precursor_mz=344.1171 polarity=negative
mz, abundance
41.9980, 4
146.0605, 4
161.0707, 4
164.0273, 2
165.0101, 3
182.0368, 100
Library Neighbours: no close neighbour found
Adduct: [M-H]-
Neutral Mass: 345.1244
Formula: C18H20ClN3O2
Fragments: 146.0605 C9H8NO-, 41.9980 CNO-
Smiles: Cn1nc2c(cc1=O)CC(NC(=O)CCc1cccc(Cl)c1)CC2
Name: 3-(3-chlorophenyl)-N-(2-methyl-3-oxo-2,3,5,6,7,8-hexahydrocinnolin-6-yl)propanamide
Instrument: Orbitrap ID-X
Collision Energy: 30% (normalized)
